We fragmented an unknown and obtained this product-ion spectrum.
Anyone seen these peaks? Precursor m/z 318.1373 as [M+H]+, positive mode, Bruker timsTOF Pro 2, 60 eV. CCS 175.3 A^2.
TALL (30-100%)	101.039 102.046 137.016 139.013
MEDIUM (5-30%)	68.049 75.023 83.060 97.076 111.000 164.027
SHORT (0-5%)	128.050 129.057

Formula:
C17H20ClN3O
Annotated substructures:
secondary amine, tertiary amine, benzene ring, pyrrolidine, aryl chloride
SMILES:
C1CC(N(Cc2coc(-c3cccc(Cl)c3)n2)C2CC2)CN1
